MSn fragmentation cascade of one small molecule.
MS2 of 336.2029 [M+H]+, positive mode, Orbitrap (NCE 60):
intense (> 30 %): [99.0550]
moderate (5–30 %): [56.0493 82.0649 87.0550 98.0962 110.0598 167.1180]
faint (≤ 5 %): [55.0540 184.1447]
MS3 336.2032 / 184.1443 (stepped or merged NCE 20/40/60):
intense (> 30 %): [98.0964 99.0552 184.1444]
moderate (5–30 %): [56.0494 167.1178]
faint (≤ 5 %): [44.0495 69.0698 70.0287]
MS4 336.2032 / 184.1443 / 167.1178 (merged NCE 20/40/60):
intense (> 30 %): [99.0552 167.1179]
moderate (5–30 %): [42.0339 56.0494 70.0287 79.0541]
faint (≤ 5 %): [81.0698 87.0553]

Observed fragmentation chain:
C16H26N5O3+, minus C7H8N2O2 gives C9H18N3O+, minus H3N gives C9H15N2O+
FORMULA	C16H25N5O3
SMILES	O=C(NCc1coc(CC)n1)N1CCC(CN2CCNC2=O)CC1
NAME	N-[(2-ethyl-1,3-oxazol-4-yl)methyl]-4-[(2-oxoimidazolidin-1-yl)methyl]piperidine-1-carboxamide
